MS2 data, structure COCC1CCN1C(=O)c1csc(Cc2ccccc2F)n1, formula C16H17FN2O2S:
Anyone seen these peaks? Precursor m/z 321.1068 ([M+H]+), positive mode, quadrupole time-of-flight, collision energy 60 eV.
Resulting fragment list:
-----
ion at 83.029, 6
ion at 109.045, 83 <C7H6F+>
ion at 134.041, 2
ion at 141.018, 13
ion at 148.056, 5
ion at 152.010, 100
ion at 159.049, 5
ion at 165.018, 5
ion at 191.021, 7 <C10H6FNS+>
ion at 192.028, 6 <C10H7FNS+>
ion at 220.024, 12 <C11H7FNOS+>
-----
